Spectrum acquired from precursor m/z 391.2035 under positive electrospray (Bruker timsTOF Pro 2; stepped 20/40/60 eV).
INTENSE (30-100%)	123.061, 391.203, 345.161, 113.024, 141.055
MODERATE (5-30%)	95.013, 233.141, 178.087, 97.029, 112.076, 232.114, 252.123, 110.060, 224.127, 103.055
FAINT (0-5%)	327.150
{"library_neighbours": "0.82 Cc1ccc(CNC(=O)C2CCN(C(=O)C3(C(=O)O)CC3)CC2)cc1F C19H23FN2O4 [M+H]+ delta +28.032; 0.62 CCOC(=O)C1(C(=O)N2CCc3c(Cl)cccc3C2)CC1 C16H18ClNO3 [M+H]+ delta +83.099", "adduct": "[M+H]+", "candidate_formulas": "C21H27FN2O4 (+1.9 ppm), C21H30N2O3S (-3.8 ppm), C16H28ClFN6O2 (+4.1 ppm); 81 CHNOPSFCl formulas within 10 ppm", "formula": "C21H27FN2O4", "fragments": "345.161 C19H22FN2O3+; 141.055 C7H9O3+; 123.061 C8H8F+; 113.024 C5H5O3+; 95.013 C5H3O2+", "smiles": "C1CN(C(=O)C2(C(=O)OCC)CC2)CCC1C(=O)NCc1ccc(C)c(F)c1", "name": "ethyl 1-(4-{[(3-fluoro-4-methylphenyl)methyl]carbamoyl}piperidine-1-carbonyl)cyclopropane-1-carboxylate"}
